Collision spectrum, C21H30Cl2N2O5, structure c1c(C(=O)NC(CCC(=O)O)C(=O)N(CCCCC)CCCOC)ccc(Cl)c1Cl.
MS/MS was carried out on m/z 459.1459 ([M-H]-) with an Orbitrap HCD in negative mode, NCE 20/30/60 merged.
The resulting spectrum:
mass;I(rel) (%);Ion
144.9615;27;C6H3Cl2-
183.9722;18;C8H4Cl2N-
188.9512;49;
237.9825;18;C11H6Cl2NO-
255.9929;22;C11H8Cl2NO2-
299.9826;27;C12H8Cl2NO4-
387.1232;18;C18H25Cl2N2O3-
459.1443;100;C21H29Cl2N2O5-
